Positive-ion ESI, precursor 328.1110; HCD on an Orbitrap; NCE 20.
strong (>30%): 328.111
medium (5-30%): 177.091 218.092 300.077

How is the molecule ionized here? [M+H]+. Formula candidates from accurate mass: C17H17N3O2S (-1.3 ppm), C11H16F3N3O5 (-1.5 ppm), C25H13N (-3.3 ppm), C11H19ClF5NO2 (+3.9 ppm); 30 CHNOPSFCl formulas within 5 ppm. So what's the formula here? C17H17N3O2S. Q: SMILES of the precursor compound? COc1cc2ncnc(N3CCc4sccc4C3)c2cc1OC.
